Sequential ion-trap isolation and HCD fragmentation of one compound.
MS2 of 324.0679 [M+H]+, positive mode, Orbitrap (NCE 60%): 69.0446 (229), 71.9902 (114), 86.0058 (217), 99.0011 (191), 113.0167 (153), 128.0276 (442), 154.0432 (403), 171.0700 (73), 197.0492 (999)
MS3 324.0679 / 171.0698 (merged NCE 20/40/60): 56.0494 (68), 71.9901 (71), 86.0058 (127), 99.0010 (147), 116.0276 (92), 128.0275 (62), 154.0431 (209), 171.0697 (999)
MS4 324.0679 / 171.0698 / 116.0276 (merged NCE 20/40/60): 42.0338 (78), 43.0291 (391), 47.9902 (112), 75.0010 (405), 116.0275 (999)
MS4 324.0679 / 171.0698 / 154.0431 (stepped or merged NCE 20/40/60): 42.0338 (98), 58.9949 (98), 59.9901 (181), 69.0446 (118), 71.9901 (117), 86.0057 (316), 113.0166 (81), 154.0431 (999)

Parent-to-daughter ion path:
C13H15ClN5OS+, minus C7H4ClNO gives C6H11N4S+, minus C3H5N gives C3H6N3S+
C13H15ClN5OS+, minus C7H4ClNO gives C6H11N4S+, minus H3N gives C6H8N3S+
Question: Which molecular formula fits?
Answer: C13H14ClN5OS
Question: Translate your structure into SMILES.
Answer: Cc1nnc(N2CC(NC(=O)Nc3cccc(Cl)c3)C2)s1
Question: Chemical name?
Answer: 1-(3-Chlorophenyl)-3-[1-(5-methyl-1,3,4-thiadiazol-2-yl)azetidin-3-yl]urea
